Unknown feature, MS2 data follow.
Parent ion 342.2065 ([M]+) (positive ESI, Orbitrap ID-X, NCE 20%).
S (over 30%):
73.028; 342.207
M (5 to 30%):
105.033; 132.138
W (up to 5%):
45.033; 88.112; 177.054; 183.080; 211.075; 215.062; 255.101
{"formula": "C21H28NO3+", "groups": "ester, alcohol, quaternary ammonium, benzene ring", "smiles": "CC[N+](C)(CC)CCOC(=O)C(O)(c1ccccc1)c1ccccc1", "name": "Methylbenactyzium"}
